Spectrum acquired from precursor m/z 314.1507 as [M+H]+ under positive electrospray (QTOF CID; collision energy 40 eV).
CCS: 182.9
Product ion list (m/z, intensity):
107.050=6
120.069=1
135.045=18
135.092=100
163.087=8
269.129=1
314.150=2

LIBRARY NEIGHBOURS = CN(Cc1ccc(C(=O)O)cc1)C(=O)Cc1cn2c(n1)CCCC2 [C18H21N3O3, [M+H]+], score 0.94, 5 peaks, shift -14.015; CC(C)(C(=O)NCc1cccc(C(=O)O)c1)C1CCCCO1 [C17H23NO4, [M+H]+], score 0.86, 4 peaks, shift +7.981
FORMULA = C17H19N3O3
FRAGMENTS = 163.087 C9H11N2O+; 135.092 C8H11N2+; 135.045 C8H7O2+; 107.050 C7H7O+
SMILES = O=C(Cc1cn2c(n1)CCCC2)NCc1ccc(C(=O)O)cc1
